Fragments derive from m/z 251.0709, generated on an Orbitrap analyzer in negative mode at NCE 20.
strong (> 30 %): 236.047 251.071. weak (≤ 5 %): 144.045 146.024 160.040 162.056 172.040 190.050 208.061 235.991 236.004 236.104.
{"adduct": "[M-H]-", "formula": "C16H12O3", "fragments": "236.047 C15H8O3-", "neutral_losses": "CH3 (a methyl radical) to 236.047", "class": "Benzenoids > Indanes > Indanones", "smiles": "COc1ccc(C2C(=O)c3ccccc3C2=O)cc1", "name": "anisindione"}
